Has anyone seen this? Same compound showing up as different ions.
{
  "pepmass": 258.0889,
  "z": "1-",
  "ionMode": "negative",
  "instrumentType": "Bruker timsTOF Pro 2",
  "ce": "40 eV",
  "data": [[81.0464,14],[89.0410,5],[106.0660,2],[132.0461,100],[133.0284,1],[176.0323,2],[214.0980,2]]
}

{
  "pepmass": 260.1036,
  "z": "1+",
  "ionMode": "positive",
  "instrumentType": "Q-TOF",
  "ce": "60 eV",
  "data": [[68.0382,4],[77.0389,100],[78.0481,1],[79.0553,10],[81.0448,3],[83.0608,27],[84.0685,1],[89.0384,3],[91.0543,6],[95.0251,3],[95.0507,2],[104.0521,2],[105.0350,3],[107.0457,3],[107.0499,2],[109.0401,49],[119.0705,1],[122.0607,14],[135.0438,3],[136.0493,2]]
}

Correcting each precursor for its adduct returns 259.0962 from 258.0889 as [M-H]-, 259.0963 from 260.1036 as [M+H]+.
{"formula": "C13H13N3O3", "fragments": "from the [M-H]- precursor, 132.0461 C8H6NO-; 89.0410 C7H5-; 81.0464 C4H5N2-", "smiles": "Cc1cc(NC(=O)c2ccnn2C)ccc1C(=O)O"}
